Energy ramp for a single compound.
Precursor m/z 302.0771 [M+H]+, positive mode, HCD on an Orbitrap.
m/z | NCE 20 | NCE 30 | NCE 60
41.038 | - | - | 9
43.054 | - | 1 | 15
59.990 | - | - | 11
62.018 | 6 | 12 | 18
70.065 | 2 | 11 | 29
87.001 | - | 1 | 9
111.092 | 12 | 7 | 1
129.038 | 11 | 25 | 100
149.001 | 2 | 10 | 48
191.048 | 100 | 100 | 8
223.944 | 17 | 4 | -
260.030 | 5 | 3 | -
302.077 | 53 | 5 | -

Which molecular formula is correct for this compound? C12H13F2N3O2S. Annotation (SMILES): CC(C)n1cnc(S(=O)(=O)Nc2ccc(F)c(F)c2)c1.
